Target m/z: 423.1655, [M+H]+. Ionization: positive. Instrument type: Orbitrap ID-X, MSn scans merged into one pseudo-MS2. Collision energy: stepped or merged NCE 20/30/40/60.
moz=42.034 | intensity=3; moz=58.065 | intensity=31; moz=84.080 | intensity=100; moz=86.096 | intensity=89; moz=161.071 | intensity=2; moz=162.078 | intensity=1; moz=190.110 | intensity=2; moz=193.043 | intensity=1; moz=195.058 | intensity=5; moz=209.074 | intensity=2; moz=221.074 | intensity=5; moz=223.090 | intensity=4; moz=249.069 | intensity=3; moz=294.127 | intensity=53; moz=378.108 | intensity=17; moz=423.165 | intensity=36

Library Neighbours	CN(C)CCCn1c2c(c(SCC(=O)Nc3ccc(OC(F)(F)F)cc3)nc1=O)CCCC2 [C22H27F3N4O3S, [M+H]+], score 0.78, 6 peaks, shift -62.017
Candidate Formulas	C15H32Cl2N2O7 (-1.0 ppm), C20H24F2N4O2S (-1.4 ppm), C18H18F4N8 (-2.0 ppm), C17H25F3N4O3S (-4.1 ppm), C16H26F4O8 (+4.4 ppm); 97 CHNOPSFCl formulas within 5 ppm
Formula	C20H24F2N4O2S
Diagnostic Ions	58.065 = dimethyliminium
Smiles	CN(C)CCCn1c2c(c(SCC(=O)Nc3ccc(F)cc3F)nc1=O)CCC2
